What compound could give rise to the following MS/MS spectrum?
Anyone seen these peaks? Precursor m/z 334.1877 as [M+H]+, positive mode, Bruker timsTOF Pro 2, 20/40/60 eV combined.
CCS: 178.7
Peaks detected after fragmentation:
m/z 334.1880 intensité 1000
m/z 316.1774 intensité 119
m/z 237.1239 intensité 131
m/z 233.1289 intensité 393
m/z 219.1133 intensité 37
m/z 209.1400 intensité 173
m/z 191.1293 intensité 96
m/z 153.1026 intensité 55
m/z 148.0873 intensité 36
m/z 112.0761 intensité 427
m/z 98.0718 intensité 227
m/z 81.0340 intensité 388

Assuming [M+H]+, subtracting the adduct gives 334.1877 - 1.0073 = 333.1804 Da for the neutral.
Against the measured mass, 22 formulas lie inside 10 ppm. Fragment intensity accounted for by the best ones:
C16H23N5O3 +1.0 ppm, 100%
C11H24ClN9O +3.6 ppm, 82%
C10H24N9O2P +4.1 ppm, 88%
Consensus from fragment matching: C16H23N5O3 (+1.0 ppm error, RDBE 8).
Given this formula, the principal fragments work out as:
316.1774 C16H22N5O2+, loss of water (H2O)
237.1239 C12H17N2O3+, loss of C4H7N3
233.1289 C13H17N2O2+, loss of C3H7N3O
209.1400 C10H17N4O+, loss of C6H7NO2
191.1293 C10H15N4+, loss of C6H9NO3
153.1026 C8H13N2O+, loss of C8H11N3O2
112.0761 C6H10NO+, loss of C10H14N4O2
98.0718 C4H8N3+, loss of C12H16N2O3
81.0340 C5H5O+, loss of C11H19N5O2
Q: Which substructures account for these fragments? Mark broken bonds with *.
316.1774 *C1(Cc2nncn2C)CCCN(CC(=O)NCc2ccco2)C1
237.1239 *C1(O)CCCN(CC(=O)NCc2ccco2)C1
233.1289 *CC1(*)CCCN(CC(=O)NCc2ccco2)C1
209.1400 *CN1CCCC(O)(Cc2nncn2C)C1
Hit: N-[(furan-2-yl)methyl]-2-{3-hydroxy-3-[(4-methyl-4H-1,2,4-triazol-3-yl)methyl]piperidin-1-yl}acetamide, C16H23N5O3, Cn1cnnc1CC1(O)CCCN(CC(=O)NCc2ccco2)C1
